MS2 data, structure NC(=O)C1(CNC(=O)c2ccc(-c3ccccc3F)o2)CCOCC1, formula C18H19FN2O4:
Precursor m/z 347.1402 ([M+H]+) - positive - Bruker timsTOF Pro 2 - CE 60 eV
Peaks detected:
pico 91.0542 intens. 30
pico 97.0642 intens. 3 = C6H9O+
pico 119.0861 intens. 8
pico 133.0451 intens. 100 = C9H6F+
pico 189.0351 intens. 33 = C11H6FO2+
CCS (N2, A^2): 181.3
